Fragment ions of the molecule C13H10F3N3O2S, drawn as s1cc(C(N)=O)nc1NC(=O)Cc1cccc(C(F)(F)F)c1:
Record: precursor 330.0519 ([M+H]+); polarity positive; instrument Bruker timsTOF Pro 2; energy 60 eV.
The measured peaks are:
{"peak_mz": [159.0425,126.9963,109.0450,99.0010,139.0357,71.9912,167.0297,119.0301],
 "relInt": [100,32,27,10,7,6,4,4]}
Ion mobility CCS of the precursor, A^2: 172.0
